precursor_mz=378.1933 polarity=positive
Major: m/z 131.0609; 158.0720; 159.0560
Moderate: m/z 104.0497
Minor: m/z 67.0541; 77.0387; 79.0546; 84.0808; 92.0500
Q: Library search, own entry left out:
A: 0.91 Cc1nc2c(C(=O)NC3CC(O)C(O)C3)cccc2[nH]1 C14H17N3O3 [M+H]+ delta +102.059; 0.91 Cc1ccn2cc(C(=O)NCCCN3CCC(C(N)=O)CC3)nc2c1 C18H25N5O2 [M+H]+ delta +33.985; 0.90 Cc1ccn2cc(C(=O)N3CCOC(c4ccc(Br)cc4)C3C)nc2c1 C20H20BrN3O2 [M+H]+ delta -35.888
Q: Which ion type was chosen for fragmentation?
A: [M+H]+
Q: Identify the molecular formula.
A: C21H23N5O2
Q: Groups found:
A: amide, urea, benzene ring, pyridine, piperidine, imidazole
Q: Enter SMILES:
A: Cc1ccn2cc(C(=O)NC3CCN(C(=O)Nc4ccccc4)CC3)nc2c1
Q: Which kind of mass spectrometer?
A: Bruker timsTOF Pro 2
Q: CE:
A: 60 eV
Q: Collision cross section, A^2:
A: 181.4
